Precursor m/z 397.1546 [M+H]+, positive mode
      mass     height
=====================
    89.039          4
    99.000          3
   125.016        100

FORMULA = C20H21ClN6O
FRAGMENTS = 125.016 C7H6Cl+; 89.039 C7H5+
DIAGNOSTIC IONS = 125.016 = chlorobenzyl
SMILES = O=C(NCc1nnnn1-c1ccccc1)C1CCCN1Cc1ccc(Cl)cc1
INSTRUMENT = Bruker timsTOF Pro 2
COLLISION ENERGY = 60 eV
CCS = 191.4
